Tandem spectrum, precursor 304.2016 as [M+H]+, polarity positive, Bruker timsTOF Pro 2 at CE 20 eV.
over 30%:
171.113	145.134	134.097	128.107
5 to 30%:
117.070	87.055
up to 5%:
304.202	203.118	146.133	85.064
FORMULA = C17H25N3O2
RDBE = 7
SMILES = CC(C)(C)C(=O)NCCNC(=O)NC1Cc2ccccc2C1
